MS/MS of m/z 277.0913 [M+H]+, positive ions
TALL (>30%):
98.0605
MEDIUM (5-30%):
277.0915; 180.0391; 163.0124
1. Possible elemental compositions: C11H15F2N2O2P (+0.4 ppm), C10H11F3N4O2 (+2.2 ppm), C8H16N6OS2 (+4.8 ppm), C8H17FO9 (-5.9 ppm); 30 CHNOPSFCl formulas within 10 ppm
2. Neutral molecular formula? C10H11F3N4O2
3. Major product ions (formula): 180.0391 C5H5F3N3O+; 163.0124 C5H2F3N2O+; 98.0605 C5H8NO+
4. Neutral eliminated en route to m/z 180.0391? C5H7NO
5. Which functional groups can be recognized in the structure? amide; lactam; imidazole; trifluoromethyl
6. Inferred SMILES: N1(C)CC(NC(=O)c2nc[nH]c2C(F)(F)F)CC1=O
7. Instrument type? Bruker timsTOF Pro 2
8. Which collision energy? 20 eV
9. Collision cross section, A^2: 156.2
